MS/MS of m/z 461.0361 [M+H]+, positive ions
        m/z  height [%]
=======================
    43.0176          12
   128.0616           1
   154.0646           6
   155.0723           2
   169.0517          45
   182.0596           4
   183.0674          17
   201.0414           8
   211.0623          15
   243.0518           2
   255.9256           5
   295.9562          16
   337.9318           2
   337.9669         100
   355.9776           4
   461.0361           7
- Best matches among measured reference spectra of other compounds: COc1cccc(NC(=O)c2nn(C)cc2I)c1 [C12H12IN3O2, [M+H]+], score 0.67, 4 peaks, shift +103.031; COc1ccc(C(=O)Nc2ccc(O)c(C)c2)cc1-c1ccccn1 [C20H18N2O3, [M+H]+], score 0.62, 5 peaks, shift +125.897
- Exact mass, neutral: 460.0284
- Which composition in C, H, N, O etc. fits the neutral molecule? C20H17IN2O3
- Ring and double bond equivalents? 13
- Contained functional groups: lactam; methoxy; aniline nitrogen; benzene ring; furan
- Propose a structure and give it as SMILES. COc1ccc(N2C(=O)c3cc(I)ccc3NC2c2ccc(C)o2)cc1
- Instrument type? Orbitrap ID-X
- Energy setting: merged NCE 20/30/60
